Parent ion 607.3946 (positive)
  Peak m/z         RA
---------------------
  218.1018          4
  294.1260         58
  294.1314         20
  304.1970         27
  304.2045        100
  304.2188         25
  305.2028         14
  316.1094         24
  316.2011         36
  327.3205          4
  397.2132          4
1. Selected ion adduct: [2M+H]+
2. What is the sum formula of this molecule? C17H25N3O2
3. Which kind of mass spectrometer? Bruker timsTOF Pro 2
4. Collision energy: 20 eV
5. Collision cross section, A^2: 244.4
